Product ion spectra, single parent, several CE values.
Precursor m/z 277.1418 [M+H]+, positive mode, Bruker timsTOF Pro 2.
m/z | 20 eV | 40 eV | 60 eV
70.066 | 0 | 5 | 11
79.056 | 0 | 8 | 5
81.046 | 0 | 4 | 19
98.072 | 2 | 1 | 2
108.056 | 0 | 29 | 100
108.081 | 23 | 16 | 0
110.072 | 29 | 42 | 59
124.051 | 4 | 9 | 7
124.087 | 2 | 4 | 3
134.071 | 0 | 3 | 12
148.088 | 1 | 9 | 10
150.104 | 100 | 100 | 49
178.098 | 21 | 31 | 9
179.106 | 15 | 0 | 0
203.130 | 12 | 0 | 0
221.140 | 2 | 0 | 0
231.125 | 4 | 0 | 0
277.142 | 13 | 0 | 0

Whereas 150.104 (C8H12N3+) is the most intense fragment under gentle conditions, 108.056 (C5H6N3+) prevails under harsh ones.
Question: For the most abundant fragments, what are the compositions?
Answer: 178.098 C9H12N3O+, 150.104 C8H12N3+, 134.071 C7H8N3+, 110.072 C5H8N3+, 108.056 C5H6N3+, 81.046 C4H5N2+, 70.066 C4H8N+
Question: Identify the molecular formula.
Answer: C12H16N6O2
Question: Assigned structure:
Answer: Cn1ccc(N2CCCC(n3cc(CO)nn3)C2=O)n1
